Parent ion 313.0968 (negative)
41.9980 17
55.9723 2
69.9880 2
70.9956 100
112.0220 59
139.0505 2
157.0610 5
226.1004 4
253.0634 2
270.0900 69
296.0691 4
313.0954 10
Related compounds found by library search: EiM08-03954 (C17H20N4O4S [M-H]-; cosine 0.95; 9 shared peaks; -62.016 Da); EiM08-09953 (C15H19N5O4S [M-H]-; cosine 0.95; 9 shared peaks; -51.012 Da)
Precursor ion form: [M-H]-
Possible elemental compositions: C11H20ClFN2O5 (-1.3 ppm), C12H18N4O4S (-2.5 ppm), C16H10N8 (+3.9 ppm), C20H14N2O2 (-4.6 ppm); 27 CHNOPSFCl formulas within 5 ppm
Formula: C12H18N4O4S
Elemental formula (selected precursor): C12H17N4O4S-
Suggested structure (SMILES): Cc1nc(C)c(C(=O)NC(CCCNC(N)=O)C(=O)O)s1
Instrument: Orbitrap ID-X, MSn scans merged into one pseudo-MS2
Which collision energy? NCE 20/30/40/60 merged
